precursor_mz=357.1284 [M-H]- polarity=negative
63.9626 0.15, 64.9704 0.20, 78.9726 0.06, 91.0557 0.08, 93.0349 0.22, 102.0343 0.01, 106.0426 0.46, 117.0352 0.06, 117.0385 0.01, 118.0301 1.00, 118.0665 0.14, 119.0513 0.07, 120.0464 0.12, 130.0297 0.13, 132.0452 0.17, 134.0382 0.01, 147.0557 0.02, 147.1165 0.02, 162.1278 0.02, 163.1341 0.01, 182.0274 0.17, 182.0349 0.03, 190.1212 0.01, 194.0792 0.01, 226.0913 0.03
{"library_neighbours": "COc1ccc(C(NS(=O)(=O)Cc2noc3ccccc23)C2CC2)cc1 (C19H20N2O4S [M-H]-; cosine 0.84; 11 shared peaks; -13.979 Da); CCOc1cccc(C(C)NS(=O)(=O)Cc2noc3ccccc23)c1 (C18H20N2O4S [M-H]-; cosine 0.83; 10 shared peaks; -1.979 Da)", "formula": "C19H22N2O3S", "fragments": "182.0274 C8H8NO2S-, 132.0452 C8H6NO-, 130.0297 C8H4NO-, 120.0464 C7H6NO-, 118.0665 C8H8N-, 118.0301 C7H4NO-, 64.9704 HO2S-, 63.9626 O2S-", "smiles": "Cc1ccccc1C(NS(=O)(=O)Cc1noc2ccccc12)C(C)C", "instrument": "Bruker timsTOF Pro 2", "collision_energy": "40 eV", "ccs": "180.6"}
